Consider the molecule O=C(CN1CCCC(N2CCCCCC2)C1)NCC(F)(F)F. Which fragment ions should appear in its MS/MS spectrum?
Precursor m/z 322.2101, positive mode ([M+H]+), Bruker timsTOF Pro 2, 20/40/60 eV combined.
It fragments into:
223.1058: 100% C9H14F3N2O+, 96.0807: 69% C6H10N+, 322.2115: 69% C15H27F3N3O+, 169.0586: 13% C5H8F3N2O+, 112.0374: 5% C3H5F3N+, 68.0492: 4% C4H6N+, 195.0750: 2% C7H10F3N2O+, 124.0763: 2% C7H10NO+
CCS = 170.2
